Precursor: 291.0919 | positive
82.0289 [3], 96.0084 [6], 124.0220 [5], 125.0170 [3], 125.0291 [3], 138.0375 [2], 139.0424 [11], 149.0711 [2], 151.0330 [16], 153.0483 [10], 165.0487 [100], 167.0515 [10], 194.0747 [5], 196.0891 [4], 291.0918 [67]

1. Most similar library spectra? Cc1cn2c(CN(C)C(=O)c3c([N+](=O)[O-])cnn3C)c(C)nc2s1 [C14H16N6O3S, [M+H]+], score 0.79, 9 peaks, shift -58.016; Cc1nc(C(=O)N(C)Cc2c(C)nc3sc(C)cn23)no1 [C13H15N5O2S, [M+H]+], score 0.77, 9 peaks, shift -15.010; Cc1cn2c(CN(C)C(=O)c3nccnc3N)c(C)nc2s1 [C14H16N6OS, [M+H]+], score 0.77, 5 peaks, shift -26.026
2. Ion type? [M+H]+
3. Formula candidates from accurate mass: C13H14N4O2S (+3.0 ppm), C12H16ClF5 (-5.0 ppm), C8H15ClN8S (+6.0 ppm), C8H20FN2O4PS (-6.6 ppm), C10H18N4O2S2 (-8.6 ppm); 47 CHNOPSFCl formulas within 10 ppm
4. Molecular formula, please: C13H14N4O2S
5. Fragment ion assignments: 194.0747 C9H12N3S+; 165.0487 C8H9N2S+; 153.0483 C7H9N2S+; 151.0330 C7H7N2S+; 96.0084 C4H2NO2+
6. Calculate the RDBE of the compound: 9
7. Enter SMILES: Cc1cn2c(CN(C)C(=O)c3ccon3)c(C)nc2s1
8. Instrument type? Bruker timsTOF Pro 2
9. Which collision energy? stepped 20/40/60 eV
10. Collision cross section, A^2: 163.9
